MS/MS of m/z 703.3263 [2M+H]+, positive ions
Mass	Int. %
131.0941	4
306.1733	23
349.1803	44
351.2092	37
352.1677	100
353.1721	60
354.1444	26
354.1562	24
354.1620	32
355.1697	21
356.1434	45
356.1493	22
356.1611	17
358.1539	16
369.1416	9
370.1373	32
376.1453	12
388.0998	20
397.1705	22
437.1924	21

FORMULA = C19H26ClNO3
FRAGMENTS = 352.1677 C19H27ClNO3+
RDBE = 7
SMILES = c1(C(=O)N2CCC(CO)(CCC)C2)ccc(OC2CCC2)cc1Cl
INSTRUMENT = Bruker timsTOF Pro 2
COLLISION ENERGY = 20 eV
CCS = 268.9
